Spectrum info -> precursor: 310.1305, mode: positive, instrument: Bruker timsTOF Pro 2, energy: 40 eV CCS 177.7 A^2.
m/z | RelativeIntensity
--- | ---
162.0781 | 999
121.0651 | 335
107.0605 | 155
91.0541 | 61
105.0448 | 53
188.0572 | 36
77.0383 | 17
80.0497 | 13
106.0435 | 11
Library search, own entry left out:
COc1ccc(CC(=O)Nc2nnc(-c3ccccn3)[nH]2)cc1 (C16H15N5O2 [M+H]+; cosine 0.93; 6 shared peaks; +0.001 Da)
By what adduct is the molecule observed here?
[M+H]+
Which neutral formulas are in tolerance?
C16H15N5O2 (+2.1 ppm), C7H18F3N5O5 (-9.0 ppm), C9H20N5O5P (+9.8 ppm); 32 CHNOPSFCl formulas within 10 ppm
Q: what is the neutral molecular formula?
C16H15N5O2
Characteristic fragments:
91.0541 = benzyl/tropylium
Molecular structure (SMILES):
COc1cccc(CC(=O)Nc2nnc(-c3ccccn3)[nH]2)c1
